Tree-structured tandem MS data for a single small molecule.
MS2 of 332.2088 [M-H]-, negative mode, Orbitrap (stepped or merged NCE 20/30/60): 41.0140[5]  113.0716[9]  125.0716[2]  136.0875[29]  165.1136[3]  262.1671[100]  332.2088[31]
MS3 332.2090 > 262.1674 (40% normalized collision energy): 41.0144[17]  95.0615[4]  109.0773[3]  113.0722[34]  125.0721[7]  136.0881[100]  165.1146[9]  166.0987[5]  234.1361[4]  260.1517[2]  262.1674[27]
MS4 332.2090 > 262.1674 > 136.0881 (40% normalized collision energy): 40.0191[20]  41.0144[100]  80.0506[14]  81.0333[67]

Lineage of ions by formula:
C17H26N5O2- -(C4H6O)-> C13H20N5O- -(C6H10N2O)-> C7H10N3-
formula: C17H27N5O2
smiles: n1nc2n(c1CNC(=O)C1CCCN1C(=O)CCC)CCCCC2
